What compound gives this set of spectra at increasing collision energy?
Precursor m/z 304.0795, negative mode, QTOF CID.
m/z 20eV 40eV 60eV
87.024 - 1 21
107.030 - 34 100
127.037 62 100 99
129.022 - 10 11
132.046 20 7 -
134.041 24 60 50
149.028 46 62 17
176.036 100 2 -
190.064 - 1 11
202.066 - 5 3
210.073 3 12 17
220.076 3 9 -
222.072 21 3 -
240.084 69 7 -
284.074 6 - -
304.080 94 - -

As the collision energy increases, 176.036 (C9H6NO3-) gives way to 107.030 (C7H4F-) as the dominant ion.
ADDUCT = [M-H]-
FRAGMENTS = 222.072 C15H9FN-; 210.073 C14H9FN-; 176.036 C9H6NO3-; 149.028 C8H4FNO-; 134.041 C8H5FN-; 132.046 C8H6NO-; 129.022 C8H3NO-; 127.037 C7H5F2-
FORMULA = C16H13F2NO3
SMILES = O=C(Cc1cc(F)ccc1F)NCc1cccc(C(=O)O)c1
